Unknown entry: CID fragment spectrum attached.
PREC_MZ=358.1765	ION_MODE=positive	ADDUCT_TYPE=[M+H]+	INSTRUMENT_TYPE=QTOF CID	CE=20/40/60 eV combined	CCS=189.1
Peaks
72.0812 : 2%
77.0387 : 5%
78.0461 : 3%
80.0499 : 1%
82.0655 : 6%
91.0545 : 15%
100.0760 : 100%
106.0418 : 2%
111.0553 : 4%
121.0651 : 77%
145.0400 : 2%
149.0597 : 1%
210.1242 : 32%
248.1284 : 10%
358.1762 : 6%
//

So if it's [M+H]+, the molecule itself is 358.1765 - 1.0073 = 357.1692 Da.
Note: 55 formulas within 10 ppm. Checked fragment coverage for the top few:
C12H23N9O2S -0.9 ppm, 100%
C19H23N3O4 +1.0 ppm, 100%
C17H28NO5P -3.6 ppm, 100%
C13H24N7O3P +3.9 ppm, 100%
Equal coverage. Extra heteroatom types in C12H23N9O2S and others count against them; C19H23N3O4 stands (+1.0 ppm, RDBE 10).
Interpretation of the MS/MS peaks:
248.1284 C14H18NO3+, loss of C5H6N2O
210.1242 C10H16N3O2+, loss of C9H8O2
121.0651 C8H9O+, loss of C11H15N3O3
100.0760 C5H10NO+, loss of C14H14N2O3; methylene-morpholinium
91.0545 C7H7+, loss of C12H17N3O4; benzyl/tropylium
Matched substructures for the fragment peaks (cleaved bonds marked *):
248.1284 *C1C(C)OCCN1C(=O)Cc1cccc(OC)c1
210.1242 *N1CCOC(C)C1c1nc(C2CC2)no1
121.0651 *Cc1cccc(OC)c1
100.0760 *C1C(C)OCCN1*
In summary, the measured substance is COc1cccc(CC(=O)N2CCOC(C)C2c2nc(C3CC3)no2)c1, of composition C19H23N3O4.
